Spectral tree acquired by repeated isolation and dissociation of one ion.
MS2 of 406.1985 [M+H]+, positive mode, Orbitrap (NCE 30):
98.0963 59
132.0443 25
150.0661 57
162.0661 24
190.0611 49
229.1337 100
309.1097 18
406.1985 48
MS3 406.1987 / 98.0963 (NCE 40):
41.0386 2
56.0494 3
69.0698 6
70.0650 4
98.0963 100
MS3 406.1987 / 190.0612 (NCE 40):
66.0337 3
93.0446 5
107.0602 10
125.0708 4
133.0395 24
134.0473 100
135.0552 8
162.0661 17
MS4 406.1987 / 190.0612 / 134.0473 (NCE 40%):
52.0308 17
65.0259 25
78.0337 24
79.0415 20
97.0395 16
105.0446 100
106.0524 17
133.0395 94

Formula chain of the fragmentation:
C21H24N7O2+, minus C15H12N6O2 gives C6H12N+
Q: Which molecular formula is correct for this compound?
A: C21H23N7O2
Q: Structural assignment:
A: n1c(C)cn2nc(OCC3CCN(C(=O)Cn4nnc5ccccc54)CC3)ccc12
